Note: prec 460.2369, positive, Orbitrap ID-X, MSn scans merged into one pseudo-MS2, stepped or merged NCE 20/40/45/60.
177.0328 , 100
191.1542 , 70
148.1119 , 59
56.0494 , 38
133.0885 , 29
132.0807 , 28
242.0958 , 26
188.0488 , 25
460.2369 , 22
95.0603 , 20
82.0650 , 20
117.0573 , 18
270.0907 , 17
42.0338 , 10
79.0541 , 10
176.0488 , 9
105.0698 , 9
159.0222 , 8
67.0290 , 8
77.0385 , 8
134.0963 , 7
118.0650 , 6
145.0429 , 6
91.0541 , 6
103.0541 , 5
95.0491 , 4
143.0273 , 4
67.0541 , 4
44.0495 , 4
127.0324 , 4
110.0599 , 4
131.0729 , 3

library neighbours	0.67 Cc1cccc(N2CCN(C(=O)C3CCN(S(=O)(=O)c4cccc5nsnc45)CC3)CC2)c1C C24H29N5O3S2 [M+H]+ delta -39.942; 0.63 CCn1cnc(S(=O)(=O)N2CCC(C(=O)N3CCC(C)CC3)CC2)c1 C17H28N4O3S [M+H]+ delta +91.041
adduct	[M+H]+
formula	C23H33N5O3S
name	1-(2,5-DIMETHYLPHENYL)-4-{1-[(1-ETHYL-1H-IMIDAZOL-4-YL)SULFONYL]PIPERIDINE-4-CARBONYL}PIPERAZINE
smiles	CCn1cnc(S(=O)(=O)N2CCC(C(=O)N3CCN(c4cc(C)ccc4C)CC3)CC2)c1
